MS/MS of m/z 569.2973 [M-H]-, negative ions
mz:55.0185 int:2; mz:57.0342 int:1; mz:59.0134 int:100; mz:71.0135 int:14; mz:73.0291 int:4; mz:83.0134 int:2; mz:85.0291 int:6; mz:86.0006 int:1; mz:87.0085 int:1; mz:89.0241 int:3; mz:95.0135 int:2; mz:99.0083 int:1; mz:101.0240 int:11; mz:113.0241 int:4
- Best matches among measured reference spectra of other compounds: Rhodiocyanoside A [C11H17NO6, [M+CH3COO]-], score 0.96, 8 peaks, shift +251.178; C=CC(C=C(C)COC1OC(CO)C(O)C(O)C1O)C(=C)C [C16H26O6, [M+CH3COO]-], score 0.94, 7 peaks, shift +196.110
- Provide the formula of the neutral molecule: C29H46O11
- Formula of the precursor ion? C29H45O11-
- Fragment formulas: 113.0241 C5H5O3-; 101.0240 C4H5O3-; 85.0291 C4H5O2-; 71.0135 C3H3O2-; 59.0134 C2H3O2-
- Substructure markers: 113.0241 = hexuronic-acid or hexose ring fragment; 59.0134 = acetate or sugar cross-ring ion
- Chemical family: Lipids and lipid-like molecules > Prenol lipids > Terpene glycosides
- Write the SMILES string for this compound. C=C1C(OC2OC(CO)C(O)C(O)C2O)CC2C(C)(C)C(O)CCC2(C)C1CCC(C)=CCOC(=O)CC(=O)O
- Which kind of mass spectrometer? Orbitrap ID-X
- Energy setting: NCE 60
